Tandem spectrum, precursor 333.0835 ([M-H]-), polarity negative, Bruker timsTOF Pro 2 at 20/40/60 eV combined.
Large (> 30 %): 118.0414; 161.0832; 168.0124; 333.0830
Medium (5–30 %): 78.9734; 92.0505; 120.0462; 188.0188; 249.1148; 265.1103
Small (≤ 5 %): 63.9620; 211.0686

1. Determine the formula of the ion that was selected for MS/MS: C15H14FN4O2S-
2. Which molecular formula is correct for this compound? C15H15FN4O2S
3. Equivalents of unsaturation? 10
4. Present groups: nitrile, sulfonamide, benzene ring, pyridine, aryl fluoride
5. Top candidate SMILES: N#Cc1cccnc1NCCNS(=O)(=O)Cc1ccccc1F
6. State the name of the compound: N-{2-[(3-cyanopyridin-2-yl)amino]ethyl}-1-(2-fluorophenyl)methanesulfonamide
